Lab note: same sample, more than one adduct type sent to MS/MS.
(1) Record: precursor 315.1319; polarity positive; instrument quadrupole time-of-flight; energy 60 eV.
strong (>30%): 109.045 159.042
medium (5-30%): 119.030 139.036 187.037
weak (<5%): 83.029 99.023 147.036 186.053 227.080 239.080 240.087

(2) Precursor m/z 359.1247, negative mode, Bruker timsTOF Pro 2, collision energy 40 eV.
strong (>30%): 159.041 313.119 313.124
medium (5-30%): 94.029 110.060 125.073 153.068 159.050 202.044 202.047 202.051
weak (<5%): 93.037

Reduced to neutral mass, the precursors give 314.1246 from 315.1319 as [M+H]+; 314.1265 from 359.1247 as [M+HCOO]-.
FORMULA: C15H17F3N2O2
FRAGMENTS: from the [M+H]+ precursor, 187.037 C9H6F3O+; 159.042 C8H6F3+; 119.030 C8H4F+; 99.023 C8H3+
SMILES: C(F)(F)(F)c1cc(C(=O)NCC2CCCC(=O)N2)ccc1C
